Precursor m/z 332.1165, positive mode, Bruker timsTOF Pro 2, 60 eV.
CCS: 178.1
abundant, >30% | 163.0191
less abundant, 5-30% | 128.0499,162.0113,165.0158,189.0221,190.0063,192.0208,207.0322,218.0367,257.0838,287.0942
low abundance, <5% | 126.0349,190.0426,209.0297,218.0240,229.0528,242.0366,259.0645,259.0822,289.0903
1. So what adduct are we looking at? [M+H]+
2. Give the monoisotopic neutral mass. 331.1088
3. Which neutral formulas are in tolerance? C17H18ClN3O2 (+1.4 ppm), C15H22FNO2S2 (+4.9 ppm), C13H22N3O3PS (-8.2 ppm), C8H19F2N7OS2 (+9.6 ppm); 58 CHNOPSFCl formulas within 10 ppm
4. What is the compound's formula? C17H18ClN3O2
5. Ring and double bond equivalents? 10
6. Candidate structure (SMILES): NC(=O)C1(NC(=O)c2ccc(Cl)c3ncccc23)CCCCC1
7. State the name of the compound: N-(1-carbamoylcyclohexyl)-8-chloroquinoline-5-carboxamide
